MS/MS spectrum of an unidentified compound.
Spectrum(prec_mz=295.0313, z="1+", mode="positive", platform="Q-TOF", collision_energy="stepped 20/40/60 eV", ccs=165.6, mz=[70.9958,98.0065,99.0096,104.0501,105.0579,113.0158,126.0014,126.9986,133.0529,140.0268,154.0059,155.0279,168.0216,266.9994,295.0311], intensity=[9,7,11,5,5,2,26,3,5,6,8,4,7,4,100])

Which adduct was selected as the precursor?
[M+H]+
Which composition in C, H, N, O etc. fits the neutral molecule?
C13H11ClN2O2S
Structural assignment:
Cc1ncsc1C(=O)N1CCOc2c(Cl)cccc21
